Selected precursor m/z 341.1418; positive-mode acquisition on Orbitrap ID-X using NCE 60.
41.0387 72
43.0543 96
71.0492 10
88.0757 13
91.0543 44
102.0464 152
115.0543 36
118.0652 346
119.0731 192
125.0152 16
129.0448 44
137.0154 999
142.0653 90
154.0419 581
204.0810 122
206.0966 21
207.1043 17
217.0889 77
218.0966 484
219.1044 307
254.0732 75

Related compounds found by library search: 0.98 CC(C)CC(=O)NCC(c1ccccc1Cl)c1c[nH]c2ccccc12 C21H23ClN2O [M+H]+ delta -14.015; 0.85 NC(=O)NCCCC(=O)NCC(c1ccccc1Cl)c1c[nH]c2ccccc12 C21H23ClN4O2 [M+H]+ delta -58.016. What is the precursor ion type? [M+H]+. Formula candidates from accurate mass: C20H21ClN2O (+0.8 ppm), C14H25FO6S (-3.1 ppm), C18H25FOS2 (+4.2 ppm); 32 CHNOPSFCl formulas within 5 ppm. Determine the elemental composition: C20H21ClN2O. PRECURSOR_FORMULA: C20H22ClN2O+. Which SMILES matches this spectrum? c1cccc(C(CNC(=O)C(C)C)c2c[nH]c3ccccc23)c1Cl.
